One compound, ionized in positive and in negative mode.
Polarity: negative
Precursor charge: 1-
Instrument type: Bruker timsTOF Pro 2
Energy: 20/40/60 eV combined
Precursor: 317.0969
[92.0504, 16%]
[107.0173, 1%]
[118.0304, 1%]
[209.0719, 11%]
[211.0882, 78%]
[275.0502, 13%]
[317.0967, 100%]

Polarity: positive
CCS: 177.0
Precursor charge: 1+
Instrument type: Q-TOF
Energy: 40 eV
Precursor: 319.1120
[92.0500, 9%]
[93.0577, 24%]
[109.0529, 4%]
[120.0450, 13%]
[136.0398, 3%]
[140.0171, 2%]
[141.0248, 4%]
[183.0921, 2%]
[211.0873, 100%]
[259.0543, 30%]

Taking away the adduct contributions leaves 318.1042 from 317.0969 as [M-H]-; 318.1047 from 319.1120 as [M+H]+.
Identify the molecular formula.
C16H18N2O3S
Annotate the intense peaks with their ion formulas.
from the [M+H]+ precursor, 259.0543 C13H11N2O2S+; 211.0873 C13H11N2O+; 120.0450 C7H6NO+; 93.0577 C6H7N+; 92.0500 C6H6N+
Structure, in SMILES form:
O=S(=O)(c1ccccc1NC(=O)c1ccc(C)nc1)C(C)C
